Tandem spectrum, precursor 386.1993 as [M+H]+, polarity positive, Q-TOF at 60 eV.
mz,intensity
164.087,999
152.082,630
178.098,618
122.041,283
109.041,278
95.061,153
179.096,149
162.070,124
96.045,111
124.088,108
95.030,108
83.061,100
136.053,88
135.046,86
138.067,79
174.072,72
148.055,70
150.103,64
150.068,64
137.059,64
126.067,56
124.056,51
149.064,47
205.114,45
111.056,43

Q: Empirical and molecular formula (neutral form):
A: C20H24FN5O2
Q: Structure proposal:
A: COc1ccnc(N2CCN(C3CCCN(c4cccc(F)c4)C3=O)CC2)n1
